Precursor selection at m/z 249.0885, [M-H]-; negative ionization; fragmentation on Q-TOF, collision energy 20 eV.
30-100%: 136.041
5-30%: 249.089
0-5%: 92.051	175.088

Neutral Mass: 250.0954
Formula: C12H14N2O4
Fragments: 92.051 C6H6N-
Smiles: Cc1cccc(C(=O)N2CCOCC2C(=O)O)n1
